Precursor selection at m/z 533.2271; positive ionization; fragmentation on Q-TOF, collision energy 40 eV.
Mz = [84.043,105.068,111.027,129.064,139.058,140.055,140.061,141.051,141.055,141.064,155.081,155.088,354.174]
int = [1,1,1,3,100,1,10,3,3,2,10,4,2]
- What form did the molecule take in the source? [2M+H]+
- What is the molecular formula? C13H18N2O2S
- Connectivity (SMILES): Cc1cc(C(C)NC(=O)C2CNC(=O)C2)c(C)s1
- Identity: N-[1-(2,5-dimethylthiophen-3-yl)ethyl]-5-oxopyrrolidine-3-carboxamide
